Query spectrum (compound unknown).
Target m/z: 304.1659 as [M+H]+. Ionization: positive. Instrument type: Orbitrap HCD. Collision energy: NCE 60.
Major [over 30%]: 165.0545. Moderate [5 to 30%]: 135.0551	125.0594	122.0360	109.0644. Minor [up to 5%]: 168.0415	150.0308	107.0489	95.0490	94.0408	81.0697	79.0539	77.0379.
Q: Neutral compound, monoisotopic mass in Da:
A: 303.1583
Q: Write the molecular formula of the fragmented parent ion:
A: C16H22N3O3+
Q: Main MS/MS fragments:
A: 165.0545 C9H9O3+; 135.0551 C7H7N2O+; 125.0594 C7H9O2+; 109.0644 C7H9O+; 107.0489 C7H7O+; 95.0490 C6H7O+; 79.0539 C6H7+; 77.0379 C6H5+
Q: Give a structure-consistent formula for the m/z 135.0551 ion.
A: C7H7N2O+
Q: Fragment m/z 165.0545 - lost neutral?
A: C7H13N3
Q: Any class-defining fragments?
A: 77.0379 = phenyl
Q: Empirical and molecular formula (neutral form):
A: C16H21N3O3
Q: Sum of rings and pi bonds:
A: 8
Q: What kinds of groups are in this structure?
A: amide; methoxy; benzene ring; pyrazole
Q: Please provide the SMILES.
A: COc1ccc(OC)c(C(=O)Nc2cc(C)nn2C(C)C)c1
